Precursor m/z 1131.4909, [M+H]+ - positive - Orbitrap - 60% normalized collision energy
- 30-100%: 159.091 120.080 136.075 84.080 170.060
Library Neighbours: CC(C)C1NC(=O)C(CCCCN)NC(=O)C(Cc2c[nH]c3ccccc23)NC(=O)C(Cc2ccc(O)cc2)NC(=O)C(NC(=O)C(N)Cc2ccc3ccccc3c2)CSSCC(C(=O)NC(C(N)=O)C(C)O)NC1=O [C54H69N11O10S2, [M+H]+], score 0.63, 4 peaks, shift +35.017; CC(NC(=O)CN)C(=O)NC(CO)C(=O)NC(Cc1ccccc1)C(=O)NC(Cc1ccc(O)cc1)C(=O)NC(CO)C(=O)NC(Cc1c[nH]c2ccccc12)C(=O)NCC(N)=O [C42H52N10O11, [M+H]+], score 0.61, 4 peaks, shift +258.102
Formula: C57H70N12O9S2
Diagnostic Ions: 159.091 = tryptophan immonium; 136.075 = tyrosine immonium; 120.080 = phenylalanine immonium
Class: Carboxylic acids and derivatives / Amino acids, peptides, and analogues
Smiles: CC(C)C1NC(=O)C(CCCCN)NC(=O)C(Cc2c[nH]c3ccccc23)NC(=O)C(Cc2ccc(O)cc2)NC(=O)C(NC(=O)C(N)Cc2ccccc2)CSSCC(C(=O)NC(Cc2c[nH]c3ccccc23)C(N)=O)NC1=O
Name: Vapreotide
